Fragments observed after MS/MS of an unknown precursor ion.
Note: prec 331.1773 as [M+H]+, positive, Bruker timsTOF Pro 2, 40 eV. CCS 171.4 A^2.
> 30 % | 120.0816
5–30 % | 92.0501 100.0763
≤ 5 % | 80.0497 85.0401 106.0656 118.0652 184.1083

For [M+H]+ the neutral molecule weighs 331.1773 - 1.0073 = 330.1700.
Candidates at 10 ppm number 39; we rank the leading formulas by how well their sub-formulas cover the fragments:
C10H22N10OS +0.4 ppm, 100%
C14H23FN4O4 -0.9 ppm, 100%
C17H22N4O3 +2.5 ppm, 100%
Tie-break: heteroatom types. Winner C17H22N4O3 (+2.5 ppm, RDBE 9); runner-up C10H22N10OS needs more element kinds.
Fragments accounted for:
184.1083 C8H14N3O2+, loss of C9H9NO
120.0816 C8H10N+, loss of C9H13N3O3
100.0763 C5H10NO+, loss of C12H13N3O2; methylene-morpholinium
92.0501 C6H6N+, loss of C11H17N3O3
Fragment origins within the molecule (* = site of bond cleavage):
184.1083 *N1CC(C)OC(c2nnc(C)o2)C1
120.0816 *C(C)(C)c1cccnc1
100.0763 *C1CN(*)CC(C)O1
The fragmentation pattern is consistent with Cc1nnc(C2CN(C(=O)C(C)(C)c3cccnc3)CC(C)O2)o1, formula C17H22N4O3.
